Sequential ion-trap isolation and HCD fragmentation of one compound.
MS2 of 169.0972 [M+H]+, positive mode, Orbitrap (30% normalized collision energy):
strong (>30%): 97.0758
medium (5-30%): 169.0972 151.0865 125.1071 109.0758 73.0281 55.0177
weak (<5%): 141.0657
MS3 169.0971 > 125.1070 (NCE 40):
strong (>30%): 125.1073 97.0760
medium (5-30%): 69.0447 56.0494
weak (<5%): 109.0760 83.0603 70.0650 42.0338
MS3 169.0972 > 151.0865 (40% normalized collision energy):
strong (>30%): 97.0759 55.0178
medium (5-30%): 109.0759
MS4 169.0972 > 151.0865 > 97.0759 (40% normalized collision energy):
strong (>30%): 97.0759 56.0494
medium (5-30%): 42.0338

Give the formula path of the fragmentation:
C8H13N2O2+ -(CO2)-> C7H13N2+
C8H13N2O2+ -(H2O)-> C8H11N2O+ -(C3H2O)-> C5H9N2+
FORMULA	C8H12N2O2
NAME	3-(3,5-dimethyl-1H-pyrazol-1-yl)propanoic acid
SMILES	Cc1cc(C)n(CCC(=O)O)n1
